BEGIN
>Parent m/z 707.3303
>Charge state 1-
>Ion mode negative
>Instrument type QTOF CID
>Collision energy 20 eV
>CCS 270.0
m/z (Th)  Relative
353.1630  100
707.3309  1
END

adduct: [2M-H]-
formula: C19H22N4O3
fragments: 353.1630 C19H21N4O3-
